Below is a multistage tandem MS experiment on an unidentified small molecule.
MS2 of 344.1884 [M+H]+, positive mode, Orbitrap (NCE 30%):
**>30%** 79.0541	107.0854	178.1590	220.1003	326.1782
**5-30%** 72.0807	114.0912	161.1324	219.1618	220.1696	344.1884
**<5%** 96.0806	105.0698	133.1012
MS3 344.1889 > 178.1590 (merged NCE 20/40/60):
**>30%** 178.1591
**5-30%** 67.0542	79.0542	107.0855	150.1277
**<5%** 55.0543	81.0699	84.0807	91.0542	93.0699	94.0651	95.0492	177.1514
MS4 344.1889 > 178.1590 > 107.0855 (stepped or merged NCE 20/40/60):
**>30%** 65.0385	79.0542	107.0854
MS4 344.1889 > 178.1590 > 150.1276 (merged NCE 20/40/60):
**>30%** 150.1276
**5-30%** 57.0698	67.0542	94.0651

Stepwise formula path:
C17H30NO4S+ -(C5H10O4S)-> C12H20N+ -(C4H9N)-> C8H11+
C17H30NO4S+ -(C5H10O4S)-> C12H20N+ -(C2H4)-> C10H16N+
- Top-ranked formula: C17H29NO4S
- Annotation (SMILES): CC(C)S(=O)(=O)CC(=O)N1CC(C)(C)OC2(CC3CCC2C3)C1
